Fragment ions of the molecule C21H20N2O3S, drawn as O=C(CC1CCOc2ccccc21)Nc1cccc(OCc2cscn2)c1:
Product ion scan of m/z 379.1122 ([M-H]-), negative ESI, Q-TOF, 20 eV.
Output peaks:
-----
107.0378 : 30
108.0455 : 25
120.0449 : 44
147.0814 : 68
164.0173 : 75
171.0557 : 20
173.0604 : 189
205.0437 : 810
281.1057 : 82
282.1137 : 210
379.1122 : 1000
-----
